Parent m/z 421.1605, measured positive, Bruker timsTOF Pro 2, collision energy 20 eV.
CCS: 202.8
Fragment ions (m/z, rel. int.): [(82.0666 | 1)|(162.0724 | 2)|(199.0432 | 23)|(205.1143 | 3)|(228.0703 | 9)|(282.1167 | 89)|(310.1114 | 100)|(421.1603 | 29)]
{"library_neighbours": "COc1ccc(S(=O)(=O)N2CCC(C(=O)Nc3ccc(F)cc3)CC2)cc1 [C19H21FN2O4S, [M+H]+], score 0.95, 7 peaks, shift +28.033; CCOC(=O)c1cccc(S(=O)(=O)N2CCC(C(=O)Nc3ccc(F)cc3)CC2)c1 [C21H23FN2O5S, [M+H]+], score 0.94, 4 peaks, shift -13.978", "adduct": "[M+H]+", "candidate_formulas": "C14H22F6N6S (+0.3 ppm), C21H25FN2O4S (+3.1 ppm), C14H33N2O6PS2 (+3.5 ppm), C15H28Cl2F2N4O3 (+6.1 ppm); 191 CHNOPSFCl formulas within 10 ppm", "formula": "C21H25FN2O4S", "precursor_ion": "C21H26FN2O4S+", "smiles": "CCCOc1ccc(S(=O)(=O)N2CCC(C(=O)Nc3ccc(F)cc3)CC2)cc1"}
